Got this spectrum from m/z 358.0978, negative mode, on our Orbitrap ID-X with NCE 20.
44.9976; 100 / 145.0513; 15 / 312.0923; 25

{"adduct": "[M+HCOO]-", "formula": "C15H15N5OS", "fragments": "312.0923 C15H14N5OS-, 145.0513 C7H5N4-", "neutral_losses": "CH2O2 (formic acid from the adduct) to 312.0923", "smiles": "c1cnc(-c2ccn(CCNC(=O)Cc3ccsc3)n2)cn1"}
